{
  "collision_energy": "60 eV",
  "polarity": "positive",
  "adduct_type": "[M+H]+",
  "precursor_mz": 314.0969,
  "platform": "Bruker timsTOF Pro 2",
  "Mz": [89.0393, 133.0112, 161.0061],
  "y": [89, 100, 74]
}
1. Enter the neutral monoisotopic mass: 313.0885
2. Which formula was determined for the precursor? C16H16N3O2S+
3. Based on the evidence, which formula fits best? C16H15N3O2S
4. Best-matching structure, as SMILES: O=C(c1cc2ccccc2s1)N1CCCCC1c1ncon1
5. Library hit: 1-(1-benzothiophene-2-carbonyl)-2-(1,2,4-oxadiazol-3-yl)piperidine
